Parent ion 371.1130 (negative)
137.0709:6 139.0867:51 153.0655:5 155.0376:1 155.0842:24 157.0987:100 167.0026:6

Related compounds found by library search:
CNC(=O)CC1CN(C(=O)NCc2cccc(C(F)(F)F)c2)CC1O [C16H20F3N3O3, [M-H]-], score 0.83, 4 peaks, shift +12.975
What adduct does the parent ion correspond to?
[M+HCOO]-
Candidate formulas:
C14H19ClN4O3 (+0.7 ppm), C12H21ClF2N4S (+1.4 ppm), C13H27O3PS2 (+2.7 ppm), C14H22Cl2F2N2 (+6.1 ppm), C9H16F6N4O2 (-9.0 ppm); 62 CHNOPSFCl formulas within 10 ppm
Determine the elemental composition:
C14H19ClN4O3
Interpreted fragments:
167.0026 C7H4ClN2O-, 157.0987 C7H13N2O2-, 155.0842 C7H11N2O2-, 139.0867 C7H11N2O-, 137.0709 C7H9N2O-
Functional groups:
amide, alcohol, urea, pyridine, pyrrolidine, aryl chloride
Identify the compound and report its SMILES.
c1cnc(CNC(=O)N2CC(O)C(CC(=O)NC)C2)c(Cl)c1
Which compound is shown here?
rac-(3R,4S)-N-[(3-chloropyridin-2-yl)methyl]-3-hydroxy-4-[(methylcarbamoyl)methyl]pyrrolidine-1-carboxamide
Instrument:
Bruker timsTOF Pro 2
Energy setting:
40 eV
Collision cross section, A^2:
189.1
